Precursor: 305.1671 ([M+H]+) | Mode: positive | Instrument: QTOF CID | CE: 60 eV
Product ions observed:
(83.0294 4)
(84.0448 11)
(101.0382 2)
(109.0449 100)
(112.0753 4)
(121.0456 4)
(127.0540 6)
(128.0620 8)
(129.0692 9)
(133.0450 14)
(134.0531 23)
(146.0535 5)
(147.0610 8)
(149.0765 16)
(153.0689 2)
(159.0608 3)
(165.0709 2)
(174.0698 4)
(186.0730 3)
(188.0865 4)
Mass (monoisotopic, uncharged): 304.1587
Annotated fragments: 149.0765 C10H10F+, 134.0531 C9H7F+, 109.0449 C7H6F+
What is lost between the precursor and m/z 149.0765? C7H12N2O2
What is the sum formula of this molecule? C17H21FN2O2
Note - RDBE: 8
Elucidated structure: CCN1CC(C(=O)N2CCCC2c2cccc(F)c2)CC1=O
